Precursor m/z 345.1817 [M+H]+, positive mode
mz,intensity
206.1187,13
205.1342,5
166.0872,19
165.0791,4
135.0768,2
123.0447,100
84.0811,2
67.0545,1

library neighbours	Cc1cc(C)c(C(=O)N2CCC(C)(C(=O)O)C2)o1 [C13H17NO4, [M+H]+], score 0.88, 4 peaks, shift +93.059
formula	C19H24N2O4
smiles	Cc1cc(C)c(C(=O)NCCN(C(=O)c2oc(C)cc2C)C2CC2)o1
instrument	Bruker timsTOF Pro 2
collision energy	40 eV
ccs	185.7
